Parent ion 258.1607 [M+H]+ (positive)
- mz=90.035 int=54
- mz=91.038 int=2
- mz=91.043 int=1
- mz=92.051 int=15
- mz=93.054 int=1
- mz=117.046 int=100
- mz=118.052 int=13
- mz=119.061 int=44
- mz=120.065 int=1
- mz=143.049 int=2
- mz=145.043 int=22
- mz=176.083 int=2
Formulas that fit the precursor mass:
C12H20FN3O2 (-2.1 ppm), C15H19N3O (+2.4 ppm), C13H24NO2P (-4.1 ppm), C9H21F2N3O3 (-6.5 ppm), C10H19F4N3 (+7.4 ppm); 8 CHNOPSFCl formulas within 10 ppm
Identify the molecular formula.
C15H19N3O
Which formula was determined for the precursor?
C15H20N3O+
Peak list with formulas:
119.061 C7H7N2+, 117.046 C7H5N2+, 92.051 C6H6N+
Deduced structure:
CC(N(C)C(=O)c1ccc2[nH]cnc2c1)C1(C)CC1
MS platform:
Bruker timsTOF Pro 2
CE:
60 eV
CCS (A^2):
161.1
